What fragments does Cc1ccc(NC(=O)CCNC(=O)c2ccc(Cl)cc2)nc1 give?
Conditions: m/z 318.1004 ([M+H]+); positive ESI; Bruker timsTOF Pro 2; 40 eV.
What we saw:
- w (below 5%): 121.0762 [C7H9N2+]
- m (5-30%): 163.0873 [C9H11N2O+] 110.9998 [C6H4Cl+]
- s (above 30% of base peak): 138.9949 [C7H4ClO+] 109.0762 [C6H9N2+] 145.0766 [C9H9N2+] 92.0495 [C6H6N+]
CCS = 176.4
